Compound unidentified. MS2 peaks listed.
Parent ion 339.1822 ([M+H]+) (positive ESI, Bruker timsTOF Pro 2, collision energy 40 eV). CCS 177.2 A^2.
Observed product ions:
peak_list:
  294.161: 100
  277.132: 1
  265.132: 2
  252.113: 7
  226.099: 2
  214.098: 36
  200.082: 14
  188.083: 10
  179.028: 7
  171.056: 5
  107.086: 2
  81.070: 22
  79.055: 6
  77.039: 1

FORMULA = C19H22N4O2
SMILES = NC(=O)C1CC2CCCCC2N1c1nccc(Oc2ccccc2)n1
